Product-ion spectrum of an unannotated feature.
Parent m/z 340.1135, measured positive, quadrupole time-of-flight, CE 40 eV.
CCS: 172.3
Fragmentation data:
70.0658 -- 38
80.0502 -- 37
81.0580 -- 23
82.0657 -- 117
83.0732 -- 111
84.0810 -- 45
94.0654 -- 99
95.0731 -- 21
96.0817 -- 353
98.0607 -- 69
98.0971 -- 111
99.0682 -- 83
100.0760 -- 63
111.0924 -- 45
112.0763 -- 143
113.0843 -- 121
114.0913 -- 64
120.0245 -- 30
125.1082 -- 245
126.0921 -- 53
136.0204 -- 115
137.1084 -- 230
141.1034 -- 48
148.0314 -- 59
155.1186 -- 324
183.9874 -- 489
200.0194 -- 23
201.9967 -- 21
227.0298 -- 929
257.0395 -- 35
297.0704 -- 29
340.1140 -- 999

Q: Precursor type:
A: [M+H]+
Q: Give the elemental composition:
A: C15H18FN3O3S
Q: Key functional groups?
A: tertiary amine, nitrile, sulfonamide, benzene ring, piperidine, morpholine, aryl fluoride
Q: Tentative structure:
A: CN1CCC2OCCN(S(=O)(=O)c3ccc(F)cc3C#N)C2C1
